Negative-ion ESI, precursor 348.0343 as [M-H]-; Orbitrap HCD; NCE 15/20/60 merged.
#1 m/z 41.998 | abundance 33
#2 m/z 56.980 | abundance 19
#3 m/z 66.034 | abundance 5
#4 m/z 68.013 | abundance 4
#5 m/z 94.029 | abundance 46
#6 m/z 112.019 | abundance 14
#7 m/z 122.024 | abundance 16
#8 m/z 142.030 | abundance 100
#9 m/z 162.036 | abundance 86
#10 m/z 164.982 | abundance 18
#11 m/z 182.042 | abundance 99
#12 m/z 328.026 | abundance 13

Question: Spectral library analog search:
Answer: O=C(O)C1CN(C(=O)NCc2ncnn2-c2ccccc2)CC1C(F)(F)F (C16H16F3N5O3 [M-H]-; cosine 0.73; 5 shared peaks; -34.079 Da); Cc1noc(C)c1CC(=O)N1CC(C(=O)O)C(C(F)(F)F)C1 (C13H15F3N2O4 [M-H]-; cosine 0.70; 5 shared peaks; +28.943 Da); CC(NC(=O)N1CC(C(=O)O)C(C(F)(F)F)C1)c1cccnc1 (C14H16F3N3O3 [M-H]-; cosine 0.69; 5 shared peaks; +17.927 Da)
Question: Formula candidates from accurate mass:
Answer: C10H10F6N3O2P (+0.3 ppm), C14H14F3NO2S2 (-0.7 ppm), C17H13F2NOS2 (+2.6 ppm), C10H18Cl2FN3O3S (-4.1 ppm); 56 CHNOPSFCl formulas within 5 ppm
Question: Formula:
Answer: C14H14F3NO2S2
Question: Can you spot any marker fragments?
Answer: 41.998 = cyanate
Question: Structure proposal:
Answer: O=C(CCC(F)(F)F)NCC(O)c1ccc(-c2ccsc2)s1
